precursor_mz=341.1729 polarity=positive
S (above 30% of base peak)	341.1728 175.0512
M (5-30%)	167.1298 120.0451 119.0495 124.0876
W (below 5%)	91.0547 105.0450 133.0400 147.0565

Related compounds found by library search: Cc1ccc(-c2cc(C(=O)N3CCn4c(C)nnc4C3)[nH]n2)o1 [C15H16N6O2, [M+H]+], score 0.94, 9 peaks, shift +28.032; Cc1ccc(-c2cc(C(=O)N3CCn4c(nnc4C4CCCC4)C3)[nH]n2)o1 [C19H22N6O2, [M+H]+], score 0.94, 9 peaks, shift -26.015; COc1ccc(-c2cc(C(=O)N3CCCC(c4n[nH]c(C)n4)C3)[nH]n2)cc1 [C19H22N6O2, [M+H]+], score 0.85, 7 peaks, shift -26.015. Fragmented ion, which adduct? [M+H]+. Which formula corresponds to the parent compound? C17H20N6O2. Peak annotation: 175.0512 C9H7N2O2+, 167.1298 C8H15N4+, 124.0876 C6H10N3+. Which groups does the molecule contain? amide, furan, pyrazole. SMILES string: Cc1ccc(-c2cc(C(=O)N3CCn4c(nnc4C(C)C)C3)[nH]n2)o1. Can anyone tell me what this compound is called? 3-(5-methylfuran-2-yl)-5-[3-(propan-2-yl)-5H,6H,7H,8H-[1,2,4]triazolo[4,3-a]pyrazine-7-carbonyl]-1H-pyrazole. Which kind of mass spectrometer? Bruker timsTOF Pro 2. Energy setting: 20/40/60 eV combined. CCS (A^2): 190.2.
